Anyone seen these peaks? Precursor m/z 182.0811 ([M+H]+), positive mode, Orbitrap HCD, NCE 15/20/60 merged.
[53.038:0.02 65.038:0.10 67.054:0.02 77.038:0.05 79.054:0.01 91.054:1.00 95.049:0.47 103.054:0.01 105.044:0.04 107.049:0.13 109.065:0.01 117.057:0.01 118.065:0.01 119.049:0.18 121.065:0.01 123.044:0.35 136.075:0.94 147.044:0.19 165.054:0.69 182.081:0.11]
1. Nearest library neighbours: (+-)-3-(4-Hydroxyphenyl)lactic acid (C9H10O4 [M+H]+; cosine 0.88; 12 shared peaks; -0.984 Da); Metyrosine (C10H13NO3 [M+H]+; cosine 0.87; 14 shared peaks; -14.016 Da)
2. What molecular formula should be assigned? C9H11NO3
3. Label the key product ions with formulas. 165.054 C9H9O3+; 136.075 C8H10NO+; 91.054 C7H7+
4. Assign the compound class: Amino acids, peptides, and analogues
5. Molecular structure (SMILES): NC(Cc1ccc(O)cc1)C(=O)O
6. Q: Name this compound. L-tyrosine
7. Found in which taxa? Caenorhabditis elegans, Vicia faba, Triticum aestivum, among others
